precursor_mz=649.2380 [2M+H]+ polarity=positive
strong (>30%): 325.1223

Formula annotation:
C15H20N2O4S
Calculate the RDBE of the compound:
7
Instrument:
Bruker timsTOF Pro 2
Which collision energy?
20 eV
CCS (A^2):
237.0
